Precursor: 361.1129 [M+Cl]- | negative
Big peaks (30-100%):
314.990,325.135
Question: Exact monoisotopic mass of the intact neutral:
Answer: 326.1431
Question: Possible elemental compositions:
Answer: C19H19FN2O2 (+1.4 ppm), C16H23ClF4 (+3.2 ppm), C22H18N2O (+4.9 ppm); 23 CHNOPSFCl formulas within 5 ppm
Question: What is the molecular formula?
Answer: C19H19FN2O2
Question: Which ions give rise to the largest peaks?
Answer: 325.135 C19H18FN2O2-
Question: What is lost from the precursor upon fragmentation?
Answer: ClH (hydrogen chloride) to 325.135
Question: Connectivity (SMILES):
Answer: C(=O)(Cc1ccc(NC(=O)c2cccc(F)c2)cc1)N1CCCC1
Question: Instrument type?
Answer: Orbitrap ID-X
Question: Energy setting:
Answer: NCE 15
